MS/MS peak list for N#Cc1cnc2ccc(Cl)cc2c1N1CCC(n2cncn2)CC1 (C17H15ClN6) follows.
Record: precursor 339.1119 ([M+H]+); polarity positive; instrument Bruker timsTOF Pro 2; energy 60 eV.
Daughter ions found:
(153.045,9) "C10H5N2+", (154.053,49) "C10H6N2+", (180.056,34) "C11H6N3+", (181.064,100), (189.022,11) "C10H6ClN2+"
(216.033,77) "C11H7ClN3+", (218.084,11) "C15H10N2+", (254.049,12) "C14H9ClN3+"
